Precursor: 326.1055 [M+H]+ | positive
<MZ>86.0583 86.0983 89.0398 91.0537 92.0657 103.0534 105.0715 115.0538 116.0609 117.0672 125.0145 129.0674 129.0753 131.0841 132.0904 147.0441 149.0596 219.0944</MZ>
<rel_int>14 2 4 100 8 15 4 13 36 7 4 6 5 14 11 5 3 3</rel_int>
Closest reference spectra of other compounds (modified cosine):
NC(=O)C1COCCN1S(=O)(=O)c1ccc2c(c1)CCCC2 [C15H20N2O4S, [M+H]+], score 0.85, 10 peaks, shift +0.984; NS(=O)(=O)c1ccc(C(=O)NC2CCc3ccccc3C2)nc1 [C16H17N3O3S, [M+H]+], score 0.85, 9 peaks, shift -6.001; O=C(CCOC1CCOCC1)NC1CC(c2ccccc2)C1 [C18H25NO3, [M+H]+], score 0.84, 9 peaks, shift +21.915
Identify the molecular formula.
C15H19NO5S
Which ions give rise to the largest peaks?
131.0841 C10H11+, 129.0674 C10H9+, 116.0609 C9H8+, 115.0538 C9H7+, 103.0534 C8H7+, 91.0537 C7H7+, 89.0398 C7H5+, 86.0583 C4H8NO+
Output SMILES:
O=C(O)C1(NS(=O)(=O)c2ccc3c(c2)CCCC3)CCOC1
Instrument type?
Bruker timsTOF Pro 2
CE:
60 eV
Collision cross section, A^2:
172.1
